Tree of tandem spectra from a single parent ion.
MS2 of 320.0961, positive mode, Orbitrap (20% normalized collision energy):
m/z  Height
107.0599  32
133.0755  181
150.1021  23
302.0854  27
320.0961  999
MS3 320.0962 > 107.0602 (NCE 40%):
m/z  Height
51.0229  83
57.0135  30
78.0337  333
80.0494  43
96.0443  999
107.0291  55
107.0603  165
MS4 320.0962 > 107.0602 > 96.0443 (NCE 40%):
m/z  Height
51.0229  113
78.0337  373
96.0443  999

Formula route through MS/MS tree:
C16H16ClFN3O+ -(C10H9ClFNO)-> C6H7N2+
- The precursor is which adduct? [M+H]+
- Identify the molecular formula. C16H15ClFN3O
- Which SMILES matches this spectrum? O=C(Cc1c(F)cccc1Cl)NC1CN(c2ccccn2)C1
- Substance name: 2-(2-chloro-6-fluorophenyl)-N-[1-(pyridin-2-yl)azetidin-3-yl]acetamide
